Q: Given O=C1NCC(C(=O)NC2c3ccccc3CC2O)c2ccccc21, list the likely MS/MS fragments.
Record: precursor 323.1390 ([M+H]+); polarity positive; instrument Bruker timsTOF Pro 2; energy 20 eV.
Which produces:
large (> 30 %): 162.0552 [C9H8NO2+],191.0817 [C10H11N2O2+],133.0653 [C9H9O+]
medium (5–30 %): 276.1011 [C18H14NO2+],294.1121 [C18H16NO3+]
small (≤ 5 %): 146.0606 [C9H8NO+],134.0618 [C8H8NO+]
